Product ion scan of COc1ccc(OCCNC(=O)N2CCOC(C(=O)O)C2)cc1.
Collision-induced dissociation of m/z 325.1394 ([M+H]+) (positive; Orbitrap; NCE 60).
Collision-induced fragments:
BIG PEAKS [>30%] at m/z 58.065, 86.060.
MID-SIZE PEAKS [5-30%] at m/z 44.050, 56.049, 68.049, 70.029, 84.044, 112.039, 130.050, 155.082, 173.092, 201.087.
SMALL PEAKS [<5%] at m/z 42.034, 99.055, 111.055, 132.066.
